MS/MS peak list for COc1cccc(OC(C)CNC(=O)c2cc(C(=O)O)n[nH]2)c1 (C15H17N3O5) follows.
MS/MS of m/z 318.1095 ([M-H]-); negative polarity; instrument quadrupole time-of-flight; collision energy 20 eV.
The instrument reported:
123.044 31
123.054 5
123.062 9
150.067 100
207.103 10
274.116 4
318.112 23
